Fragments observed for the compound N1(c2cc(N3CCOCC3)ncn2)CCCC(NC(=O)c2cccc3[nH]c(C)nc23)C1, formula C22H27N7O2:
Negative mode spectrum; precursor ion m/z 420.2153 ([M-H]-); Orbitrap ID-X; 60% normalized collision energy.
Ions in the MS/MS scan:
Dominant	131.061,174.067
Intermediate	41.998,110.036,130.053,149.083,156.056,179.093,240.114,420.216
Minor	123.067,129.045,135.067,173.071
